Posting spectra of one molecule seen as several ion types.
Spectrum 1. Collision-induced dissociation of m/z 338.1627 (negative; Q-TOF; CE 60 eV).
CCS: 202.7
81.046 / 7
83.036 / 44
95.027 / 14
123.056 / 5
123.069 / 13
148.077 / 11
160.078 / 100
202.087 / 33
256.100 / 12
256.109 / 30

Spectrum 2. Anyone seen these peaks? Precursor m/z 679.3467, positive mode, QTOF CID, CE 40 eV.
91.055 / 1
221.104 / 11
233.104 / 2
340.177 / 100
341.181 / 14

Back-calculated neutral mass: 339.1700 from 338.1627 as [M-H]-; 339.1697 from 679.3467 as [2M+H]+.
1. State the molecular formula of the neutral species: C18H21N5O2
2. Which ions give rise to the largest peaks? from the [M-H]- precursor, 202.087 C12H12NO2-; 160.078 C10H10NO-; 148.077 C9H10NO-; 123.069 C5H7N4-; 83.036 C2H3N4-
3. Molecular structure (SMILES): O=C(Nc1nncn1C1CC1)C1CCC(=O)N(Cc2ccccc2)C1
